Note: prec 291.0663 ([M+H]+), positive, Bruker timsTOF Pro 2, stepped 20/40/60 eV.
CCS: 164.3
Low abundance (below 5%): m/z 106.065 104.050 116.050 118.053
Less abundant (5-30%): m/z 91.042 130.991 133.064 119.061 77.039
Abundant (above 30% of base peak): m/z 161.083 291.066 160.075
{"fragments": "161.083 C8H9N4+; 130.991 C3H3N2O2S+; 77.039 C6H5+", "formula": "C11H10N6O2S", "groups": "aniline nitrogen; sulfonamide; benzene ring; imidazole", "smiles": "O=S(=O)(Nc1ncn(-c2ccccc2)n1)c1c[nH]cn1", "name": "N-(1-phenyl-1H-1,2,4-triazol-3-yl)-1H-imidazole-4-sulfonamide"}
